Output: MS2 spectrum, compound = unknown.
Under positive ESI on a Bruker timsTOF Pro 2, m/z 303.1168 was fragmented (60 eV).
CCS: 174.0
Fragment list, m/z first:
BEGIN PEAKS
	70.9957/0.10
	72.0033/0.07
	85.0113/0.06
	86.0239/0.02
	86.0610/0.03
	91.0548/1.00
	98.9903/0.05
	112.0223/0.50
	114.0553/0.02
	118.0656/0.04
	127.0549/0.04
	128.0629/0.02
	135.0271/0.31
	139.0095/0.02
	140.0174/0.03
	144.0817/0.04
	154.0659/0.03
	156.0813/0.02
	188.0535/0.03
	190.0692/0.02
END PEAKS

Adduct [M+H]+ -> M = 303.1168 - 1.0073 = 302.1095 Da
Mass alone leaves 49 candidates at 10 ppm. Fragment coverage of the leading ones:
C13H19FN2O3S -1.7 ppm, 95%
C16H18N2O2S +2.1 ppm, 100%
C11H19ClN6S +4.9 ppm, 90%
C9H15FN8OS +7.2 ppm, 98%
Tied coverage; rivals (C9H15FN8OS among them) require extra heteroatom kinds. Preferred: C16H18N2O2S, +2.1 ppm, RDBE 9.
Candidate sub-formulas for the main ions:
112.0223 C5H6NS+, loss of C11H13NO2
91.0548 C7H7+, loss of C9H12N2O2S; benzyl/tropylium
Fragmentation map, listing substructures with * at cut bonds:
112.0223 *Cc1nc(C)c(*)s1
91.0548 *Cc1ccccc1
With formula C16H18N2O2S, the structure that explains the spectrum is Cc1nc(Cc2ccccc2)sc1C(=O)N1CCC(O)C1.
